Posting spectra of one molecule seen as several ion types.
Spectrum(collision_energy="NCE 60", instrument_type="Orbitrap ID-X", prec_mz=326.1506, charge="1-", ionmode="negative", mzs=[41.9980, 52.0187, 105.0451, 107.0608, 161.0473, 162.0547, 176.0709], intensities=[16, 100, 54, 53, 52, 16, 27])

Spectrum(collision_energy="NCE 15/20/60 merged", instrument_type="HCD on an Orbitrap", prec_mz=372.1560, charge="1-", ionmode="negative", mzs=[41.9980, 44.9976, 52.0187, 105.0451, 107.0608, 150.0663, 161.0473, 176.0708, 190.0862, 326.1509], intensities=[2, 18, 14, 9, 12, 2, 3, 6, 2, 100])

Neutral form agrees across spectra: 327.1579 from 326.1506 as [M-H]-, 327.1578 from 372.1560 as [M+HCOO]-.
FORMULA	C18H21N3O3
FRAGMENTS	from the [M-H]- precursor, 176.0709 C10H10NO2-; 161.0473 C9H7NO2-; 107.0608 C6H7N2-; 105.0451 C6H5N2-; 52.0187 C3H2N-
SMILES	COc1cc2c(cc1OC)CCC2NC(=O)c1n[nH]c2c1CCC2
